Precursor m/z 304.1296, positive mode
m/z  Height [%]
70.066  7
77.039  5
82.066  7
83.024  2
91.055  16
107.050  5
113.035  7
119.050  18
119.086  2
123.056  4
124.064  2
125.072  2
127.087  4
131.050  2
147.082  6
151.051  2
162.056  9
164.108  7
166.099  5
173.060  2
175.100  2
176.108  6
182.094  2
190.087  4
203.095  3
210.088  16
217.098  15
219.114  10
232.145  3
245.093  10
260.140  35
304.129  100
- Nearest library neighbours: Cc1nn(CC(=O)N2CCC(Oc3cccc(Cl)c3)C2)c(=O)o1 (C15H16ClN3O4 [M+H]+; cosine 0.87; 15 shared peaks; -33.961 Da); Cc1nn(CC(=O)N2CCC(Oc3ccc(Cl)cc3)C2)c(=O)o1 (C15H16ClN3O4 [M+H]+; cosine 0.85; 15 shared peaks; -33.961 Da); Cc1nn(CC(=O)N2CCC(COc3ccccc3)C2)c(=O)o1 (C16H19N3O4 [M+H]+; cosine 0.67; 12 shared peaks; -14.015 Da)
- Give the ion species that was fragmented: [M+H]+
- Provide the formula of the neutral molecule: C15H17N3O4
- What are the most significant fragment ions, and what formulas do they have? 260.140 C14H18N3O2+; 210.088 C9H12N3O3+; 119.050 C8H7O+
- m/z 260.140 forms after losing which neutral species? CO2
- Compound: 5-methyl-3-{2-oxo-2-[(3R)-3-phenoxypyrrolidin-1-yl]ethyl}-2,3-dihydro-1,3,4-oxadiazol-2-one
- SMILES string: Cc1nn(CC(=O)N2CCC(Oc3ccccc3)C2)c(=O)o1
- Which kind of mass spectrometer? Bruker timsTOF Pro 2
- Collision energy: stepped 20/40/60 eV
- CCS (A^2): 171.2
